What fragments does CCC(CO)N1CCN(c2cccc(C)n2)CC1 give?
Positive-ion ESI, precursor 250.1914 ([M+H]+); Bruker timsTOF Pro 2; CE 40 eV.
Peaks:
[92.0503, 0.35] = C6H6N+
[108.0820, 0.02] = C7H10N+
[109.0766, 0.04] = C6H9N2+
[116.1078, 0.07] = C6H14NO+
[121.0776, 0.02] = C7H9N2+
[133.0773, 0.05] = C8H9N2+
[135.0926, 1.00] = C8H11N2+
[146.0846, 0.04] = C9H10N2+
[161.1084, 0.24] = C10H13N2+
